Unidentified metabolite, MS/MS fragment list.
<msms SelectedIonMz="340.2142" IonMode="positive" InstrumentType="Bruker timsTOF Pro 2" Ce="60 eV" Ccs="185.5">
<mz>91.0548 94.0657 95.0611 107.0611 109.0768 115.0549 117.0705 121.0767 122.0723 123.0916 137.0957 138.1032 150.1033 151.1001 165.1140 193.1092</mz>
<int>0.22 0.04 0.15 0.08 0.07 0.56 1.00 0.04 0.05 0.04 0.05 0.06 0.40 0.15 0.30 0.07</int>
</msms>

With [M+H]+ as the ion type, we get M = 340.2142 - 1.0073 = 339.2069.
Note: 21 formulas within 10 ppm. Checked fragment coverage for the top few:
C16H26FN5O2 -0.4 ppm, 99%
C17H30N3O2P -1.9 ppm, 88%
C19H25N5O +3.0 ppm, 99%
C16H29N5OS -7.0 ppm, 99%
Candidate C19H25N5O preferred (+3.0 ppm, RDBE 10); candidates such as C16H26FN5O2 achieve the same coverage only with more heteroatom kinds.
Proposed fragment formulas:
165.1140 C8H13N4+, loss of C11H13NO
151.1001 C7H11N4+, loss of C12H15NO
150.1033 C8H12N3+, loss of C11H14N2O
117.0705 C9H9+, loss of C10H17N5O
115.0549 C9H7+, loss of C10H19N5O
95.0611 C5H7N2+, loss of C14H19N3O
91.0548 C7H7+, loss of C12H19N5O; benzyl/tropylium
The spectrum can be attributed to 3-(2,3-dihydro-1H-inden-1-yl)-1-{[2-(dimethylamino)-6-methylpyrimidin-4-yl]methyl}-3-methylurea, C19H25N5O, c1(N(C)C)nc(C)cc(CNC(=O)N(C)C2CCc3ccccc32)n1.
